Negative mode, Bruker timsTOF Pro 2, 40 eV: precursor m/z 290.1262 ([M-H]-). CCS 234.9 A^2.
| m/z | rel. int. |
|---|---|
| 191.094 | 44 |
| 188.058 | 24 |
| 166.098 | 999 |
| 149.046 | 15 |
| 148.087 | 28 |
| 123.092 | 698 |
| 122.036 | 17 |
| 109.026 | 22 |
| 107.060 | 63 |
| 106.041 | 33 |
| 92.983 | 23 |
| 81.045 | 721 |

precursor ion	C13H16N5O3-
formula	C13H17N5O3
groups	carboxylic acid; amide; pyrazole
smiles	Cc1c(C(=O)Nc2ccn(CC(=O)O)n2)cnn1C(C)C
